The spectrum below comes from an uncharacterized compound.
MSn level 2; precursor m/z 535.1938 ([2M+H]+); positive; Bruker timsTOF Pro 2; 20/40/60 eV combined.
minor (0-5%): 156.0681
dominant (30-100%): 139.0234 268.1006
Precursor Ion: C26H35N2O6S2+
Formula: C13H17NO3S
Smiles: Cc1cc(C(=O)N2CCC(C(=O)O)CC2)c(C)s1
